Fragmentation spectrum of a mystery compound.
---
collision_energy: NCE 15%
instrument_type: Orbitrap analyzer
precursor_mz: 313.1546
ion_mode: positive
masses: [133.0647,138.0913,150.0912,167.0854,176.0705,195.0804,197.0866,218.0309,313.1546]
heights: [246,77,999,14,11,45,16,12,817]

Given [M+H-H2O]+, one obtains M = 313.1546 + 17.0033 = 330.1579 Da.
Against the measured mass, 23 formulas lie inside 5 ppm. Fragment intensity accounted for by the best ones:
C18H22N2O4 -0.2 ppm, 98%
C11H22N8O2S -2.3 ppm, 94%
C13H23ClN6O2 +2.4 ppm, 96%
C12H23N6O3P +2.9 ppm, 98%
C11H19FN8O3 +4.5 ppm, 98%
Equal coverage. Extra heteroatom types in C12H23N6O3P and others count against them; C18H22N2O4 stands (-0.2 ppm, RDBE 9).
Main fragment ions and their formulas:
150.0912 C9H12NO+, loss of C9H9NO2
138.0913 C8H12NO+, loss of C10H9NO2
133.0647 C9H9O+, loss of C9H12N2O2
Substructures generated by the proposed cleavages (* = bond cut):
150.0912 *NCC1(*)CCCc2occc21
138.0913 *Nc1ccc(OCC)cc1
133.0647 *CC1(*)CCCc2occc21
Formula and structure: C18H22N2O4; N(CC1(O)CCCc2occc21)C(=O)Nc1ccc(OCC)cc1
